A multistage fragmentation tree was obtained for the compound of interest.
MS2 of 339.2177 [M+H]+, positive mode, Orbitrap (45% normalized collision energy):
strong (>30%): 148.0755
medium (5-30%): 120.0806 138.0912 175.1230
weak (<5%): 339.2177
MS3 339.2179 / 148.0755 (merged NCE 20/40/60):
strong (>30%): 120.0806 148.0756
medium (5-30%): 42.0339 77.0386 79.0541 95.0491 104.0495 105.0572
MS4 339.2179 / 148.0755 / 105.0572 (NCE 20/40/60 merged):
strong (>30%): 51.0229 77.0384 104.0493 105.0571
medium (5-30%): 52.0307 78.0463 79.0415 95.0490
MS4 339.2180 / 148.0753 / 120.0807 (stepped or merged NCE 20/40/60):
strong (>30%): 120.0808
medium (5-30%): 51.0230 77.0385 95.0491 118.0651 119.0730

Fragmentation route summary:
C20H27N4O+, minus C11H17N3 gives C9H10NO+, minus C2H3O gives C7H7N+
C20H27N4O+, minus C11H17N3 gives C9H10NO+, minus CO gives C8H10N+
1. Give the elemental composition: C20H26N4O
2. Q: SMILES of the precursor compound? CN(C)c1cccc(C(=O)NCC2CCN(c3ccccn3)CC2)c1
